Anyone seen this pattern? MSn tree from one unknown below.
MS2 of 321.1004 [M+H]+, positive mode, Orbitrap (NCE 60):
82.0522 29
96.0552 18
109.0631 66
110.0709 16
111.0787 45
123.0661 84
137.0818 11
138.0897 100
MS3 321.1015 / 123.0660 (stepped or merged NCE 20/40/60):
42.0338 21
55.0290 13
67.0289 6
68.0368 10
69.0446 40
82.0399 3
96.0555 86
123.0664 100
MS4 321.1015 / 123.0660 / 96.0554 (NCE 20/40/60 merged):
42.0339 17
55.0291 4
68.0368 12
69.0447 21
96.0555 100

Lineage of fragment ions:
C14H17N4O3S+, minus C9H10O3S gives C5H7N4+, minus CHN gives C4H6N3+
formula: C14H16N4O3S
smiles: CN(C)c1ncc(NS(=O)(=O)c2ccc3c(c2)CCO3)cn1
name: N-[2-(dimethylamino)pyrimidin-5-yl]-2,3-dihydro-1-benzofuran-5-sulfonamide
